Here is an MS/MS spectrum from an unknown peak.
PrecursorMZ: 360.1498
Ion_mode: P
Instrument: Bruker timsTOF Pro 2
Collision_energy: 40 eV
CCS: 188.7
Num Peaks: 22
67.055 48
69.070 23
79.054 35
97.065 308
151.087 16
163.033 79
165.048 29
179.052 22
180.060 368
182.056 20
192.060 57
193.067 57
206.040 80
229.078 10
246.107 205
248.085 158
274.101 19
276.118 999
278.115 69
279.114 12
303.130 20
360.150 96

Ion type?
[M+H]+
Based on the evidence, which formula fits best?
C17H21N5O2S
What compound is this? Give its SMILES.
Cc1noc(C(Nc2nc(C)nc3scc(C)c23)C2CCOCC2)n1
